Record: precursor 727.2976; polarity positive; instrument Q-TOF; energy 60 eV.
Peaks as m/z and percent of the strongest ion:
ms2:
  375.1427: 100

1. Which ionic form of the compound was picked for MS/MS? [2M+Na]+
2. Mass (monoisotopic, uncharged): 352.1535
3. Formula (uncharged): C19H20N4O3
4. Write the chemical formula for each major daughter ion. 375.1427 C19H20N4NaO3+
